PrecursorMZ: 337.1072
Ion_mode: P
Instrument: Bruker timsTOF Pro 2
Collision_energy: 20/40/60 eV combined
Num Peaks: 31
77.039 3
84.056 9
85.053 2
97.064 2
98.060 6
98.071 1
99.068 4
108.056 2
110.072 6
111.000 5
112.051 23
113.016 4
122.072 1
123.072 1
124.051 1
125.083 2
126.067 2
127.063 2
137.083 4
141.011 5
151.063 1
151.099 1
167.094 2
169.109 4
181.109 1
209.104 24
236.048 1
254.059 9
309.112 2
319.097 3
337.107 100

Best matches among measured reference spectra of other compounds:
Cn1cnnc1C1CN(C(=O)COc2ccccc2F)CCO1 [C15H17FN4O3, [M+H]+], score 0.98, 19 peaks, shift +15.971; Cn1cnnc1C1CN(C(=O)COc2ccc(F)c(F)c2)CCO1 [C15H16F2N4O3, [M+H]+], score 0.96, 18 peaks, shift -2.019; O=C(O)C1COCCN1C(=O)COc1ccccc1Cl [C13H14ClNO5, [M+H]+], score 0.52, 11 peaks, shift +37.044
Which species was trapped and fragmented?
[M+H]+
Write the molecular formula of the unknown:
C15H17ClN4O3
Peak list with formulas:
254.059 C12H13ClNO3+, 112.051 C4H6N3O+, 110.072 C5H8N3+, 98.060 C5H8NO+, 84.056 C3H6N3+
Structural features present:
amide; benzene ring; morpholine; aryl chloride
Suggested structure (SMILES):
Cn1cnnc1C1CN(C(=O)COc2ccccc2Cl)CCO1
